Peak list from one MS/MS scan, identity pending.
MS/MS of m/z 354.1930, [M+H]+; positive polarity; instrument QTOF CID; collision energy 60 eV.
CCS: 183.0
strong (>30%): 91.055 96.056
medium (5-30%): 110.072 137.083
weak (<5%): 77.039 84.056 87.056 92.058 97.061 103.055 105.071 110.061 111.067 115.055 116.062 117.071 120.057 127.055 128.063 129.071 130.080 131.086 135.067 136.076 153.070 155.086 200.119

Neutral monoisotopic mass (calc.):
353.1852
Precursor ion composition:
C19H24N5O2+
What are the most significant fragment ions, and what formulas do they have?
137.083 C6H9N4+, 96.056 C4H6N3+, 91.055 C7H7+
Q: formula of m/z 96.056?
C4H6N3+
Neutral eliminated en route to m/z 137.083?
C13H15NO2
Peaks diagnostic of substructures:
91.055 = benzyl/tropylium
Chemical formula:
C19H23N5O2
Ring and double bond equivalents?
11
What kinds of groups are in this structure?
amide, benzene ring
Proposed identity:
3-methyl-7-[2-(3-phenylcyclobutyl)acetyl]-5H,6H,7H,8H-[1,2,4]triazolo[4,3-a]pyrazine-6-carboxamide
Suggested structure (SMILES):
Cc1nnc2n1CC(C(N)=O)N(C(=O)CC1CC(c3ccccc3)C1)C2
